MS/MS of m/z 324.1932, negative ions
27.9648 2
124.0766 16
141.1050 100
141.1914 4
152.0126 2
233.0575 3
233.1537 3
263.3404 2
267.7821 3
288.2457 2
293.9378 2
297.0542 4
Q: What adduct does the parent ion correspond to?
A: [M+HCOO]-
Q: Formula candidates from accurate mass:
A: C15H25N3O2 (+1.1 ppm), C8H25N9S (-1.3 ppm), C12H26FN3O3 (-2.9 ppm), C14H30ClNO2 (-5.4 ppm), C8H22FN9O (+6.7 ppm); 8 CHNOPSFCl formulas within 10 ppm
Q: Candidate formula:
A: C15H25N3O2
Q: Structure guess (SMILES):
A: CCc1noc(CC)c1CNC(=O)NC1CCCC1C
Q: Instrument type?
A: Bruker timsTOF Pro 2
Q: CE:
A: 40 eV
Q: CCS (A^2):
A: 180.9
